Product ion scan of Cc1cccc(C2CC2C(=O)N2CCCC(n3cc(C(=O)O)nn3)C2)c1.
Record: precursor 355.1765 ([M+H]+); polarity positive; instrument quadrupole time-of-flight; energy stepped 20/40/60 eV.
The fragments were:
    84.081 100 C5H10N+
    91.055 17 C7H7+
    115.055 25 C9H7+
    116.062 16 C9H8+
    123.092 4
    129.070 5 C10H9+
    131.086 36 C10H11+
    141.070 41 C11H9+
    144.057 48 C8H6N3+
    151.087 4
    153.114 9 C7H13N4+
    159.081 61 C11H11O+
    169.077 3
    242.154 42 C16H20NO+
    283.181 5
    355.177 3 C19H23N4O3+
Collision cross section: 191.5
